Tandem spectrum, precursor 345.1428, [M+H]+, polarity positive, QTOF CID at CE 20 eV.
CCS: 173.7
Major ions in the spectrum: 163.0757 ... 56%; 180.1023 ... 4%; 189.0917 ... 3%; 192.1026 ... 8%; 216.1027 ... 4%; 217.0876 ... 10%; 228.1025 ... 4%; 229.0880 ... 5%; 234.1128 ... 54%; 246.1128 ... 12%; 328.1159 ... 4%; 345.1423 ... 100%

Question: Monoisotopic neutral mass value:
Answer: 344.1348
Question: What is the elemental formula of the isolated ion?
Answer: C16H20F3N2O3+
Question: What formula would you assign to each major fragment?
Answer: 246.1128 C14H16NO3+, 234.1128 C13H16NO3+, 229.0880 C14H13O3+, 217.0876 C13H13O3+, 163.0757 C10H11O2+
Question: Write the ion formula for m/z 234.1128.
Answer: C13H16NO3+
Question: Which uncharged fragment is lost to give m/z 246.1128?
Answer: C2H4F3N
Question: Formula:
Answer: C16H19F3N2O3
Question: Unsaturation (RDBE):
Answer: 7
Question: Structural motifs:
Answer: amide, tertiary amine, benzene ring, trifluoromethyl
Question: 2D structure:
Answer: O=C(NCCc1ccc2c(c1)OCCO2)C1CN(CC(F)(F)F)C1
